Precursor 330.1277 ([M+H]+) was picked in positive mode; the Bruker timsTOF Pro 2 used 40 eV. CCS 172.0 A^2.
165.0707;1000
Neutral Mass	329.1198
Formula	C17H19N3O2S
Smiles	NS(=O)(=O)N1CCN(C2c3ccccc3-c3ccccc32)CC1
